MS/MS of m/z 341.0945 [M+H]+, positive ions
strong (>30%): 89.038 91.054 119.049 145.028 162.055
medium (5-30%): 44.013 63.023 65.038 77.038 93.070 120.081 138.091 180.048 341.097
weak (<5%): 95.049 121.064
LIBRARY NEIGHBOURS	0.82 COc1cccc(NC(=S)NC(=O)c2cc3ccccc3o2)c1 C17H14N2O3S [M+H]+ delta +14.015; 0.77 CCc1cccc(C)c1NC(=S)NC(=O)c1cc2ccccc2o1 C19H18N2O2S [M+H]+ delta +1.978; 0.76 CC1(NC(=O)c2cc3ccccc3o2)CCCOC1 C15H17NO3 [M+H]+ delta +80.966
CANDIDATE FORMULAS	C15H14F2N2O5 (+0.4 ppm), C15H20ClF3OS (-1.0 ppm), C17H18ClFO4 (-1.6 ppm), C20H17ClO3 (+1.8 ppm), C18H16N2O3S (-2.8 ppm); 50 CHNOPSFCl formulas within 5 ppm
FORMULA	C18H16N2O3S
SMILES	Cc1cc(O)c(NC(=S)NC(=O)c2cc3ccccc3o2)cc1C
INSTRUMENT	Orbitrap ID-X, MSn scans merged into one pseudo-MS2
COLLISION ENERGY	merged NCE 20/30/40/60
